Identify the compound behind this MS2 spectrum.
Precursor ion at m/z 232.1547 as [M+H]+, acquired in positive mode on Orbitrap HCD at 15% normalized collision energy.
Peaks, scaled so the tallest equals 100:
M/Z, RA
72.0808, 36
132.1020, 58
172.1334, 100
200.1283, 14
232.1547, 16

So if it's [M+H]+, the molecule itself is 232.1547 - 1.0073 = 231.1474 Da.
Mass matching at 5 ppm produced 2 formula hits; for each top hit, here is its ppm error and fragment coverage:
C11H21NO4 +1.6 ppm, 100%
C12H17N5 -4.2 ppm, 17%
Note: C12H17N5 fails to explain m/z 172.1334, but C11H21NO4 accounts for it as C9H18NO2+.
The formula C11H21NO4 best accounts for the observed fragments, at +1.6 ppm and RDBE 2.
Product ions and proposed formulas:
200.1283 C10H18NO3+, loss of methanol (CH4O)
172.1334 C9H18NO2+, loss of C2H4O2
132.1020 C6H14NO2+, loss of C5H8O2
72.0808 C4H10N+, loss of C7H12O4; valine immonium
For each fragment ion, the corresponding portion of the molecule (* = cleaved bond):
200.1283 *C(=O)C(NC(=O)C(O)C(C)C)C(C)C
172.1334 *C(NC(=O)C(O)C(C)C)C(C)C
132.1020 *NC(C(=O)OC)C(C)C
72.0808 *NC(*)C(C)C
The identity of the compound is COC(=O)C(NC(=O)C(O)C(C)C)C(C)C, formula C11H21NO4.
